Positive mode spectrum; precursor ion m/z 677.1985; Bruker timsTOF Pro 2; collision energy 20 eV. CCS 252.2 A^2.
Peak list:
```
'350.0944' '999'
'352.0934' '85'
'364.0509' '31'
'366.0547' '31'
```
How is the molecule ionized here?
[2M+Na]+
Monoisotopic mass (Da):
327.1041
Anyone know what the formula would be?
C17H17N3O2S
